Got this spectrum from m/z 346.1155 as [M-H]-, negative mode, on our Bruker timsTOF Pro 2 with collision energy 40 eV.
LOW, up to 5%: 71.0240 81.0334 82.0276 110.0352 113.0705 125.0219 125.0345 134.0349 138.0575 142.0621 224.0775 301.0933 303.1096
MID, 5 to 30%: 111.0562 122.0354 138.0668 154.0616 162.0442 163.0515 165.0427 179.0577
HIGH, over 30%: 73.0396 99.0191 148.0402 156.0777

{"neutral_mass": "347.1230", "precursor_ion": "C15H16N5O5-", "fragments": "156.0777 C6H10N3O2-, 148.0402 C8H6NO2-, 99.0191 C3H3N2O2-", "formula": "C15H17N5O5", "rdbe": "10", "groups": "amide, lactam, urea, piperazine, furan", "smiles": "Cc1occc1-c1cc(NC(=O)N2CCN(CC(N)=O)C(=O)C2)no1"}
